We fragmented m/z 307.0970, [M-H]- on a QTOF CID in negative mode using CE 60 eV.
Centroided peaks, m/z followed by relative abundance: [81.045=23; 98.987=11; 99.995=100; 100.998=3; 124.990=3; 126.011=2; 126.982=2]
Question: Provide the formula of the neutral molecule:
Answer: C14H17ClN4O2
Question: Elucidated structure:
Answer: Cc1cnn(CC2CN(C(=O)c3cc(Cl)c[nH]3)CCO2)c1
